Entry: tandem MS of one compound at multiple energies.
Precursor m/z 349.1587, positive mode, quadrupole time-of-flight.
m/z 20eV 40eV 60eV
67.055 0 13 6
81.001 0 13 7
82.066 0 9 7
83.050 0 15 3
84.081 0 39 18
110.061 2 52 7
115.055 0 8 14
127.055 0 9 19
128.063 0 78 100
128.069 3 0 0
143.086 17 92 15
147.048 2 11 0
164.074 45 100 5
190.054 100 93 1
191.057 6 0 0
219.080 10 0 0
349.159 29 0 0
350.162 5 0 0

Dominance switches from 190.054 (C7H12NO3S+) to 128.063 (C10H8+) across the collision energy range.
1. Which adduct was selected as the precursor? [M+H]+
2. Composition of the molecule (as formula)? C18H24N2O3S
3. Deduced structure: CS(=O)(=O)CC1CCN(C(=O)NCC2C3Cc4ccccc4C23)C1
4. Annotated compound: N-({1H,1aH,6H,6aH-cyclopropa[a]inden-1-yl}methyl)-3-(methanesulfonylmethyl)pyrrolidine-1-carboxamide
